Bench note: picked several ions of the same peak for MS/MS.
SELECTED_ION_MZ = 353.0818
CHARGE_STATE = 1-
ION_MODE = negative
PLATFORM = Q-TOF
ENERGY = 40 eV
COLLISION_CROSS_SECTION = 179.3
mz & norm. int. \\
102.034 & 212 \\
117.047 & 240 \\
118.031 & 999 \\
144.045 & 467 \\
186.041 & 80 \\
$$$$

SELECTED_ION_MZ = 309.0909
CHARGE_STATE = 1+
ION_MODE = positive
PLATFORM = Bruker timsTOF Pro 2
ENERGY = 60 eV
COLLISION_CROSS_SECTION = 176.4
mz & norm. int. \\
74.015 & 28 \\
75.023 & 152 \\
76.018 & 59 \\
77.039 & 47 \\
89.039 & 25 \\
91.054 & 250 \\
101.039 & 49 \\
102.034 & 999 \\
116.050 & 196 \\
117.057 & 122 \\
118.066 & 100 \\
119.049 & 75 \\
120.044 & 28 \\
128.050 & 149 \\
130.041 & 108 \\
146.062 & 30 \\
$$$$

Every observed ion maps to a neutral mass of 308.0836 from 353.0818 as [M+HCOO]-; 308.0836 from 309.0909 as [M+H]+.
FORMULA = C14H16N2O4S
FRAGMENTS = from the [M+H]+ precursor, 128.050 C9H6N+; 116.050 C8H6N+; 102.034 C7H4N+; 91.054 C7H7+; 75.023 C6H3+
SMILES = CC(Oc1ccc(C#N)cc1)C(=O)N1CCS(=O)(=O)CC1
NAME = 4-{[1-(1,1-dioxo-1lambda6-thiomorpholin-4-yl)-1-oxopropan-2-yl]oxy}benzonitrile
